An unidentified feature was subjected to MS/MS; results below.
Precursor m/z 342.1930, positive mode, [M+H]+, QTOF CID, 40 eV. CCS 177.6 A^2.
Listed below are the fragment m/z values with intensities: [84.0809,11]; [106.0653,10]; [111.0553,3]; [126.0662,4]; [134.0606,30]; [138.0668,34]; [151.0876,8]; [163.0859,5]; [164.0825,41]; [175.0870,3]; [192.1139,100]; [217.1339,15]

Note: [M+H]+ assumed; M = 342.1930 - 1.0073 = 341.1857 Da.
Mass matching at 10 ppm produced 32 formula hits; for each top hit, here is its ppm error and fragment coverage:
C18H23N5O2 +1.6 ppm, 100%
C15H24FN5O3 -1.7 ppm, 100%
C13H24ClN9 +4.1 ppm, 100%
Same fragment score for C18H23N5O2 and C13H24ClN9; reported formula C18H23N5O2 (error +1.6 ppm, RDBE 10).
Given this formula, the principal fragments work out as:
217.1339 C13H17N2O+, loss of C5H7N3O
192.1139 C10H14N3O+, loss of C8H10N2O
164.0825 C8H10N3O+, loss of C10H14N2O
138.0668 C6H8N3O+, loss of C12H16N2O
134.0606 C8H8NO+, loss of C10H16N4O
Bond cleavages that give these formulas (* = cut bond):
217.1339 *CCCC(C*)NC(=O)Cc1ccc(C)nc1
192.1139 *C1CCCN(c2nccn(C)c2=O)C1
134.0606 *C(=O)Cc1ccc(C)nc1
The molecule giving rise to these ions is Cc1ccc(CC(=O)NC2CCCN(c3nccn(C)c3=O)C2)cn1 (C18H23N5O2).
